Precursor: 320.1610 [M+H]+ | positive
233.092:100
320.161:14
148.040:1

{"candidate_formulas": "C16H21N3O4 (+1.6 ppm), C9H18F5N7 (-2.1 ppm), C14H23F2N3OS (+2.3 ppm), C14H26NO5P (-3.6 ppm), C15H26ClNO4 (-4.1 ppm); 17 CHNOPSFCl formulas within 5 ppm", "formula": "C16H21N3O4", "rdbe": "8", "smiles": "Nc1cc(C(=O)N2CCOCC2)cc(C(=O)N2CCOCC2)c1", "instrument": "Orbitrap ID-X", "collision_energy": "NCE 30%"}
